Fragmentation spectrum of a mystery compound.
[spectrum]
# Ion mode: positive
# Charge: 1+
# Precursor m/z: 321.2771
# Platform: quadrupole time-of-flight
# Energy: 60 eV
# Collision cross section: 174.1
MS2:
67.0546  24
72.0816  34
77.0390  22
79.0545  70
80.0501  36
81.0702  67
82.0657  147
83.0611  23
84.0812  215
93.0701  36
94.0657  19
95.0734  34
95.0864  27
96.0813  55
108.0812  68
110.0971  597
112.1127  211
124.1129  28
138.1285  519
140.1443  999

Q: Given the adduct [M+H]+, what is the neutral mass? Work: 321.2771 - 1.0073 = 320.2698 Da.
Tolerance 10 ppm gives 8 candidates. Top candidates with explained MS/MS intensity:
C14H33FN6O -0.5 ppm, 46%
C17H32N6 +3.1 ppm, 100%
C21H36O2 -5.3 ppm, 8%
C14H36N6S -7.5 ppm, 45%
Final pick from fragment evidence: C17H32N6, at +3.1 ppm, RDBE 5.
My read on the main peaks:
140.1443 C9H18N+, loss of C8H15N5
138.1285 C9H16N+, loss of C8H17N5
112.1127 C7H14N+, loss of C10H19N5
110.0971 C7H12N+, loss of C10H21N5
108.0812 C7H10N+, loss of C10H23N5
84.0812 C5H10N+, loss of C12H23N5; tetrahydropyridinium (piperidine type)
82.0657 C5H8N+, loss of C12H25N5
81.0702 C6H9+, loss of C11H24N6
79.0545 C6H7+, loss of C11H26N6
The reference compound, CC1CCCCN1CCC1CCN(C(C)c2nnnn2C)CC1, has the formula C17H32N6.
